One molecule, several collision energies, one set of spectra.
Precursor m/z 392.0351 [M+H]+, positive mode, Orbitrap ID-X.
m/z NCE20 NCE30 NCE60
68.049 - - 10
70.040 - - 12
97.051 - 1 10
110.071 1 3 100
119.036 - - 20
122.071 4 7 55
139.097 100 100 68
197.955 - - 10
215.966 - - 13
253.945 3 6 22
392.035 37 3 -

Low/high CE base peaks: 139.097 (C6H11N4+) / 110.071 (C5H8N3+).
Q: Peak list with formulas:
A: 253.945 C9H5BrNO3+; 139.097 C6H11N4+; 122.071 C6H8N3+; 110.071 C5H8N3+; 97.051 C3H5N4+; 70.040 C2H4N3+
Q: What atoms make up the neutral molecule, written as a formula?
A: C15H14BrN5O3
Q: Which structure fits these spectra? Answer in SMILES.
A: O=C1COc2cc(Br)cc(C(=O)NCc3nncn3C3CC3)c2N1
